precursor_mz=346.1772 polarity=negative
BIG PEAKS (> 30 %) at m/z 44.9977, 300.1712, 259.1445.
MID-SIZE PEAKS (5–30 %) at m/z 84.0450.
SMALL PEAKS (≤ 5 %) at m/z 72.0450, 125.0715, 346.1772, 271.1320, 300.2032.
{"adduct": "[M+HCOO]-", "candidate_formulas": "C17H23N3O2 (-0.1 ppm), C9H25ClFN7O (-1.1 ppm), C14H24FN3O3 (-3.9 ppm); 9 CHNOPSFCl formulas within 5 ppm", "formula": "C17H23N3O2", "fragments": "300.1712 C17H22N3O2-; 125.0715 C6H9N2O-; 84.0450 C4H6NO-; 72.0450 C3H6NO-", "rdbe": "8", "smiles": "CCc1onc(C)c1NC(=O)NC(C)c1cc(C)cc(C)c1", "instrument": "Orbitrap ID-X", "collision_energy": "NCE 15%"}
